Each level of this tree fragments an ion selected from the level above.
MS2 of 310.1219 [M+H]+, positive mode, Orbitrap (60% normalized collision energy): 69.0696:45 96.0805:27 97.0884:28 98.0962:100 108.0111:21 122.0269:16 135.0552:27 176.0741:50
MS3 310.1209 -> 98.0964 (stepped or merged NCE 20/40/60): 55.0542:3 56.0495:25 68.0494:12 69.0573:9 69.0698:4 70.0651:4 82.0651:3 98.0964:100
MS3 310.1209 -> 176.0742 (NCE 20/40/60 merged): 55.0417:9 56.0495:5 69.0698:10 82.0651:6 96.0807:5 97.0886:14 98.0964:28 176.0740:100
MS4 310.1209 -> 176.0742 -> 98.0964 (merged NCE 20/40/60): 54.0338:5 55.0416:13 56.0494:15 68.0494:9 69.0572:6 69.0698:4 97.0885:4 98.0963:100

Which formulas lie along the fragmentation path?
C14H20N3O3S+ -(C8H8N2O3S)-> C6H12N+
C14H20N3O3S+ -(C7H6N2O)-> C7H14NO2S+ -(CH2O2S)-> C6H12N+
Question: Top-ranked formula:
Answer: C14H19N3O3S
Question: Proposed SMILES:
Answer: CS(=O)(=O)N1CCC(CNc2nc3ccccc3o2)CC1
